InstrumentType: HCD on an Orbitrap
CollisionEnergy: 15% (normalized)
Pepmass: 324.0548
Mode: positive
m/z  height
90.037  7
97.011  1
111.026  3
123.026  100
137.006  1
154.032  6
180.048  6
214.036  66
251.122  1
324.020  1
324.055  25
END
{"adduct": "[M+H]+", "neutral_mass": "323.0472", "precursor_ion": "C15H18NOS3+", "fragments": "214.036 C9H12NOS2+; 123.026 C7H7S+; 90.037 C3H8NS+", "formula": "C15H17NOS3", "rdbe": "8", "groups": "amide, thioether, thiophene", "smiles": "O=C(Cc1cccs1)N1CCSC(c2cccs2)CC1"}
